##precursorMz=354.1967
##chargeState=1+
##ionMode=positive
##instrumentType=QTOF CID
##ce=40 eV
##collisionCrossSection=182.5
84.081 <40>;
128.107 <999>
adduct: [M+H]+
candidate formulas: C16H27N5O2S (+2.5 ppm), C13H26ClF2N7 (-3.4 ppm), C15H29ClFN3O3 (+3.6 ppm), C13H29Cl2N7 (+9.3 ppm); 34 CHNOPSFCl formulas within 10 ppm
formula: C16H27N5O2S
smiles: s1nc(CC)nc1N1CCN(C(=O)C(C)(C)N2CCOCC2)CC1
